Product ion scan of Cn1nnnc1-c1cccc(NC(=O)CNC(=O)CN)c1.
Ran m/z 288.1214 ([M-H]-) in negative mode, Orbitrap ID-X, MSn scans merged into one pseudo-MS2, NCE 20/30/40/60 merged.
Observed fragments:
- over 30%: 131.0489,158.0360,104.0381,231.0999 [C10H11N6O-],83.0250 [C3H3N2O-]
- 5 to 30%: 117.0459 [C7H5N2-],288.1204 [C12H14N7O2-],41.9984 [CNO-]
